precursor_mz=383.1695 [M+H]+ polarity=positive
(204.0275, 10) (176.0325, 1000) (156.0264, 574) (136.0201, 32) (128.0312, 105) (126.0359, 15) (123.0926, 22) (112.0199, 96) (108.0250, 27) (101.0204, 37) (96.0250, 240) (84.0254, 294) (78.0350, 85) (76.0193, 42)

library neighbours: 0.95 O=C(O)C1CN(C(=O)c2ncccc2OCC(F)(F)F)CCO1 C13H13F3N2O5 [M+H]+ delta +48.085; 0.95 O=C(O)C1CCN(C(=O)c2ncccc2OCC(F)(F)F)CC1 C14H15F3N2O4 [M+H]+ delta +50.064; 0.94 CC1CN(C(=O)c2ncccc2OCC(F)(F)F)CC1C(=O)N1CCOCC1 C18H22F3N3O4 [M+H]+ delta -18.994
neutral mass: 382.1617
candidate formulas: C18H21F3N4O2 (+1.5 ppm), C18H29F3OS2 (+2.7 ppm), C15H28ClFN4O2S (+4.4 ppm); 93 CHNOPSFCl formulas within 10 ppm
formula: C18H21F3N4O2
fragments: 176.0325 C7H5F3NO+; 101.0204 C2H4F3O+
smiles: CCn1cc(C2CCN(C(=O)c3ncccc3OCC(F)(F)F)CC2)cn1
instrument: Bruker timsTOF Pro 2
collision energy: 60 eV
ccs: 180.7
